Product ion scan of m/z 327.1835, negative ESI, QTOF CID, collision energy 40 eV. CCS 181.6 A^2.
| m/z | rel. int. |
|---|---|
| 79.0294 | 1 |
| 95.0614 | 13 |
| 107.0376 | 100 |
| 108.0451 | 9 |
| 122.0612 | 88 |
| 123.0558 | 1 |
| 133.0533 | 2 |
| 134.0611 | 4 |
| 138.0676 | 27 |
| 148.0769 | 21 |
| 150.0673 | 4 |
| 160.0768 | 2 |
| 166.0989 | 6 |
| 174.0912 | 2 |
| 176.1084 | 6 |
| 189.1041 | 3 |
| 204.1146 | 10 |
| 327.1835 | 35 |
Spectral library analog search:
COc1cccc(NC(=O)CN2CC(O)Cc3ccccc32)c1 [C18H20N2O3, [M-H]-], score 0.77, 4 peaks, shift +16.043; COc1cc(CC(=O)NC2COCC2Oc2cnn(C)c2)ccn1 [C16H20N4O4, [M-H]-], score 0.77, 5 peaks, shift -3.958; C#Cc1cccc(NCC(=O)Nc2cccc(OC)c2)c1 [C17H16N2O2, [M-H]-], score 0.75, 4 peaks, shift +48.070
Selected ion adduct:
[M-H]-
Which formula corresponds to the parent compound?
C18H24N4O2
Index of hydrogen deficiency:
9
Identify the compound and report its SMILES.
COc1cccc(NC2CCN(C(=O)c3n[nH]c(C)c3C)CC2)c1
